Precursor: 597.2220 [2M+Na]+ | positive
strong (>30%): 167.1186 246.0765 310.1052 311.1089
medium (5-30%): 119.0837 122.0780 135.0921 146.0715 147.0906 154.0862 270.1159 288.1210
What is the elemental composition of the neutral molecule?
C16H17NO4
Which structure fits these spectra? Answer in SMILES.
CC(C)c1ccc(N(C)C(=O)c2ccc(C(=O)O)o2)cc1
Instrument:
Bruker timsTOF Pro 2
Collision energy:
60 eV
CCS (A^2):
255.7
